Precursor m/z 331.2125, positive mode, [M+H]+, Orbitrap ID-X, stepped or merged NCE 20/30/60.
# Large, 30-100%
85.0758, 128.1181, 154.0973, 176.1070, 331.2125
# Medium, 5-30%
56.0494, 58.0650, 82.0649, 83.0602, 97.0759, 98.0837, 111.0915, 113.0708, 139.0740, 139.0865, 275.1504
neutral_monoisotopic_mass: 330.2056. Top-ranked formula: C18H26N4O2. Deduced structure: CC(C)(C)c1ccc(NC(=O)N2CC(N3CCNC(=O)C3)C2)cc1.
